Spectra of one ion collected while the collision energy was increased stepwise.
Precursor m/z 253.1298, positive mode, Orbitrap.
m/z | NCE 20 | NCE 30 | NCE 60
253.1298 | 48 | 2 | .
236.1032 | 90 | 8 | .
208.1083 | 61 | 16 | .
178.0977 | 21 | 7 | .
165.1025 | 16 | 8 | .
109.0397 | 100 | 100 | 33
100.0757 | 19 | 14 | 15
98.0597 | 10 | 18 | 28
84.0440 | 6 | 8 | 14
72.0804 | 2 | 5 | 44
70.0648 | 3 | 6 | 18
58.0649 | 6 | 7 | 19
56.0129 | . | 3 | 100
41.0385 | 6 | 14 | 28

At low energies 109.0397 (C5H5N2O+) dominates the spectrum; 56.0129 (C2H2NO+) does so at high energies.
{"adduct": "[M+H]+", "formula": "C11H16N4O3", "smiles": "CC1CN(C(N)=O)CC(c2nc(C3CC3)no2)O1"}
